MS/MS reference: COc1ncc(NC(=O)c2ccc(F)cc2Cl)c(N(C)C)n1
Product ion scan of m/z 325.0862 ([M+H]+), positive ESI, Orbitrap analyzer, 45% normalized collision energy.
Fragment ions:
[156.9850] 1.00 [C7H3ClFO+] / [85.0758] 0.60 / [153.0770] 0.41 [C6H9N4O+] / [325.0867] 0.34 [C14H15ClFN4O2+] / [91.0539] 0.14 / [310.0633] 0.13 [C13H12ClFN4O2+] / [168.1007] 0.05 [C7H12N4O+]
